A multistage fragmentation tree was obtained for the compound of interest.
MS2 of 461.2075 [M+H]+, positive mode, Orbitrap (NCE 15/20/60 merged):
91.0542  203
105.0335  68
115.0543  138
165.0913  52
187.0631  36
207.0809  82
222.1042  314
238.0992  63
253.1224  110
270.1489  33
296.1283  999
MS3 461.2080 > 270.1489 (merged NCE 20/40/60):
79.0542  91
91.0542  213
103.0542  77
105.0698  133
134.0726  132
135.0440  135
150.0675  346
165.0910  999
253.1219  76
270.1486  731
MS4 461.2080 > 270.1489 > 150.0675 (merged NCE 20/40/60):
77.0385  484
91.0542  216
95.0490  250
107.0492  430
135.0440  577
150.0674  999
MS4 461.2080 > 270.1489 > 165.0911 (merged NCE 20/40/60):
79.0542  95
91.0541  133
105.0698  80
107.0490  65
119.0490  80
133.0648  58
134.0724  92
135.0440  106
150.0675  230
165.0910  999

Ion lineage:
C27H29N2O5+ -(C10H9NO3)-> C17H20NO2+ -(C8H10N)-> C9H10O2+
C27H29N2O5+ -(C10H9NO3)-> C17H20NO2+ -(C7H7N)-> C10H13O2+
Q: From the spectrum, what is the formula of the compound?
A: C27H28N2O5
Q: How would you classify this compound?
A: Carboxylic acids and derivatives
Q: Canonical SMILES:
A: COc1cc2c(cc1OC)C(c1ccccc1)N(C(=O)NC(Cc1ccccc1)C(=O)O)CC2
